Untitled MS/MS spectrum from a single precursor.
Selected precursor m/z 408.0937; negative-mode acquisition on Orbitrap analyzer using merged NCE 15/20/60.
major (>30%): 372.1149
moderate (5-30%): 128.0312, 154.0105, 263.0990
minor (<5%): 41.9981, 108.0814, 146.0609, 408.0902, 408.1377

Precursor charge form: [M+Cl]-. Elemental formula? C19H17F2N3O3. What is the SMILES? C#CCNC(=O)C(=O)c1c(C)c(C(=O)Nc2ccc(F)c(F)c2)n(C)c1C. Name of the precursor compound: GLP-26.
